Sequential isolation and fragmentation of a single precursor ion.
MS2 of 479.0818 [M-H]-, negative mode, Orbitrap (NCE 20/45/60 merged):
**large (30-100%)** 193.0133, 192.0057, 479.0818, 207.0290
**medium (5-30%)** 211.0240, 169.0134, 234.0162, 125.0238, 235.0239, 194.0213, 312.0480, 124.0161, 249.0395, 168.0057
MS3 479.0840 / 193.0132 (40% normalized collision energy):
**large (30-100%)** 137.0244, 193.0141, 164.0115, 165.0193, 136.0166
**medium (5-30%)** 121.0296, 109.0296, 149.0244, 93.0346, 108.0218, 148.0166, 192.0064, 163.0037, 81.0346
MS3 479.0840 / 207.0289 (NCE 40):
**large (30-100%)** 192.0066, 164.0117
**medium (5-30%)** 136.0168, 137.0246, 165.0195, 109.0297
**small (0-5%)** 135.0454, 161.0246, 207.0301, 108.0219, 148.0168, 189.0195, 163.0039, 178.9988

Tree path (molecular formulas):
C21H19O13-, minus C12H14O8 gives C9H5O5-
C21H19O13-, minus C11H12O8 gives C10H7O5-
Question: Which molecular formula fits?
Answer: C21H20O13
Question: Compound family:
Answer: Benzene and substituted derivatives
Question: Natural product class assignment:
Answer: Shikimates and Phenylpropanoids / Coumarins
Question: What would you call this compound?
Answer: 11-o-Galloylbergenin
Question: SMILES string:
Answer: COc1c(O)cc2c(c1O)C1OC(COC(=O)c3cc(O)c(O)c(O)c3)C(O)C(O)C1OC2=O
